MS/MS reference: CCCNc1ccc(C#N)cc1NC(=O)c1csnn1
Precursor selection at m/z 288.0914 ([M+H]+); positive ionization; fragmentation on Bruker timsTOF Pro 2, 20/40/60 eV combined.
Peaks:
84.9747:0.73
105.0455:0.19
129.0453:0.25
132.0559:0.36
133.0637:0.23
134.0721:0.21
144.0564:0.87
156.0566:0.84
174.1033:0.32
176.1191:0.68
184.0514:0.56
186.1032:1.00
198.0672:0.41
200.0288:0.29
217.0323:0.14
218.0390:0.97
242.0747:0.38
260.0853:0.36
270.0817:0.21
288.0925:0.33
CCS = 168.2
